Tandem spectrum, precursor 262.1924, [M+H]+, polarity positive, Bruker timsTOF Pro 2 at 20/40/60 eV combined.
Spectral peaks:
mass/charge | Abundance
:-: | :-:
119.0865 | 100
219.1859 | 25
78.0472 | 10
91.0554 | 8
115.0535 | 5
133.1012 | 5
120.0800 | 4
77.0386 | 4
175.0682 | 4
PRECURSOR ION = C15H24N3O+
FRAGMENTS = 219.1859 C14H23N2+; 119.0865 C9H11+; 115.0535 C9H7+; 91.0554 C7H7+; 78.0472 C6H6+
DIAGNOSTIC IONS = 91.0554 = benzyl/tropylium; 77.0386 = phenyl
FORMULA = C15H23N3O
SMILES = Cc1ccc(CN2CCCN(C(N)=O)CC2)c(C)c1
